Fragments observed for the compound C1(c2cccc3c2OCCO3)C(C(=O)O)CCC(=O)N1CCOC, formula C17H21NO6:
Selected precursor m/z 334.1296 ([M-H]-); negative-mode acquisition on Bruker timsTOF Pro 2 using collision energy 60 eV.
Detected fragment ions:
m/z = 91.0185, relInt = 208; m/z = 92.0272, relInt = 255; m/z = 109.0290, relInt = 176; m/z = 110.0611, relInt = 81; m/z = 121.0296, relInt = 188; m/z = 122.0374, relInt = 1000; m/z = 133.0651, relInt = 110; m/z = 135.0449, relInt = 401; m/z = 143.0498, relInt = 591; m/z = 146.0372, relInt = 163; m/z = 147.0460, relInt = 131; m/z = 148.0542, relInt = 177; m/z = 159.0452, relInt = 114; m/z = 161.0609, relInt = 696; m/z = 163.0769, relInt = 373; m/z = 189.0554, relInt = 99
